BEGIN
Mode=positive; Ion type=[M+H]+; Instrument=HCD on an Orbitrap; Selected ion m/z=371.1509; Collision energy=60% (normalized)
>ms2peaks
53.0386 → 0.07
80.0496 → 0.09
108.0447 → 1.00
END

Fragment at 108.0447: C6H6NO+
Single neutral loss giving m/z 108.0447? C13H14FN3O2
Which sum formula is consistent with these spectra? C19H19FN4O3
double_bond_equivalents: 12
Predicted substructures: amide; benzene ring; piperidine; pyrimidine; aryl fluoride
SMILES: Cn1cccc1C(=O)N1CCC(n2c(=O)[nH]c3ccc(F)cc3c2=O)CC1
